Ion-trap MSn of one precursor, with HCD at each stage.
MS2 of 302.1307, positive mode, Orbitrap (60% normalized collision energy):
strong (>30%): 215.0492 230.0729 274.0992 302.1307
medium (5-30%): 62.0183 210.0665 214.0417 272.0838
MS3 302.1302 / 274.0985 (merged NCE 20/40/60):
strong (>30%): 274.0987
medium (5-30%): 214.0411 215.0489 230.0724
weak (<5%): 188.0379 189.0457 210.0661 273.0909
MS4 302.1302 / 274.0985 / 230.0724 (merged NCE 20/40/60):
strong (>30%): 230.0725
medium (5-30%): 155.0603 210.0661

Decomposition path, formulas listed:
C16H17FN3O2+, minus C2H4 gives C14H13FN3O2+, minus C2H4O gives C12H9FN3O+
Give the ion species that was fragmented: [M+H]+
Suggest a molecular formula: C16H16FN3O2
Enter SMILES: CCn1cc(C#N)c(=O)c2cc(F)c(N3CCOCC3)cc21
